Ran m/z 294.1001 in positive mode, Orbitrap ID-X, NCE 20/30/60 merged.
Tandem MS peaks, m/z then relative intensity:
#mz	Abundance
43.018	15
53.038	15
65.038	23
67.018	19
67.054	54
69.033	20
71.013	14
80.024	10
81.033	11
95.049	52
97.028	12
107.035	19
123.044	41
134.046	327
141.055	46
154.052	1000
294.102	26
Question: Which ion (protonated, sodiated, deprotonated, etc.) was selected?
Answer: [M+H]+
Question: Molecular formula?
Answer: C12H12FN5O3
Question: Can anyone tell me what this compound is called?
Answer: Islatravir
Question: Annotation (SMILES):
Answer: C#CC1(CO)OC(n2cnc3c(N)nc(F)nc32)CC1O
